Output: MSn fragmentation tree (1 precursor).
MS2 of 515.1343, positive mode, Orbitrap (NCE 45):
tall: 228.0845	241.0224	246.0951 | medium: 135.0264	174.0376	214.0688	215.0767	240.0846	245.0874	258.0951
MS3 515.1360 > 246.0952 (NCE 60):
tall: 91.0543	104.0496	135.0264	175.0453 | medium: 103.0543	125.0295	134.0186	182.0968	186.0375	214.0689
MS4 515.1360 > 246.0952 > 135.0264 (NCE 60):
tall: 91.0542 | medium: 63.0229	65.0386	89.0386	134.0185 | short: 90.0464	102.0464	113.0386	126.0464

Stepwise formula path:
C25H22F3N4O3S+ -(C11H6F3N3O2)-> C14H16NOS+
Q: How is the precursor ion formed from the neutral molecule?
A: [M+H]+
Q: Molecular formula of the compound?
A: C25H21F3N4O3S
Q: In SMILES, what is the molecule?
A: O=C(NCC1(c2nc(-c3ccccc3)cs2)CCOCC1)c1cccc(-c2noc(C(F)(F)F)n2)c1
